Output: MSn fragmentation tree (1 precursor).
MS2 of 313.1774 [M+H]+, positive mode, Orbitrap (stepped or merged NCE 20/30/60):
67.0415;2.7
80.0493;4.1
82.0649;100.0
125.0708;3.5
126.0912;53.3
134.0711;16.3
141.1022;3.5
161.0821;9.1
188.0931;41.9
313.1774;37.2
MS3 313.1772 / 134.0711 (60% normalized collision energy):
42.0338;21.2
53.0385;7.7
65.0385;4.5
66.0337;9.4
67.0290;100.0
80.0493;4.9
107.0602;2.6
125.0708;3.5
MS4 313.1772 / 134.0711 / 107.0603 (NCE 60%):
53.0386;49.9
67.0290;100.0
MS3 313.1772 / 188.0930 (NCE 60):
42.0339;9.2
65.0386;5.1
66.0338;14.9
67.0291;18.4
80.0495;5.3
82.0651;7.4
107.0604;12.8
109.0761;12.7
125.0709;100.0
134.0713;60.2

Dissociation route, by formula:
C16H21N6O+, minus C9H13N3O gives C7H8N3+, minus CHN gives C6H7N2+
C16H21N6O+, minus C7H11NO gives C9H10N5+
What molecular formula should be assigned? C16H20N6O
Enter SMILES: Cc1cc(C)n2ncc(-c3noc(CCC4CCNC4)n3)c2n1
